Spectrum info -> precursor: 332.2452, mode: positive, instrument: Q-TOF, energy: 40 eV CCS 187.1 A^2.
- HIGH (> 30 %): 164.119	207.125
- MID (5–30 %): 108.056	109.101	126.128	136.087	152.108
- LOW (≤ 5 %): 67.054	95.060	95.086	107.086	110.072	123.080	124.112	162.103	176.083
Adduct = [M+H]+
Neutral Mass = 331.2372
Candidate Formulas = C15H30FN5O2 (-1.3 ppm), C18H29N5O (+2.2 ppm), C18H37NS2 (+3.6 ppm), C17H33NO5 (+6.2 ppm); 8 CHNOPSFCl formulas within 10 ppm
Formula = C18H29N5O
Precursor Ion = C18H30N5O+
Smiles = Cn1cc(N2CCCC(NC(=O)N3CC4CCCCC4C3)C2)cn1
